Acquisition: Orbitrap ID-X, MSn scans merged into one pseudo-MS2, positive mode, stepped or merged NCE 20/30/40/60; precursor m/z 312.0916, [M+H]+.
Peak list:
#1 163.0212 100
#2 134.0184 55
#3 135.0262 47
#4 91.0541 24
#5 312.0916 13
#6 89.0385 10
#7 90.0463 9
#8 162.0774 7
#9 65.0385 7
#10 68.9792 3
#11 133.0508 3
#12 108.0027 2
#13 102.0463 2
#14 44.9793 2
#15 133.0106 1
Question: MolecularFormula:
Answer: C15H13N5OS
Question: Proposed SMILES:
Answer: Cn1ncc2c(NCc3cc(-c4ccoc4)cs3)ncnc21
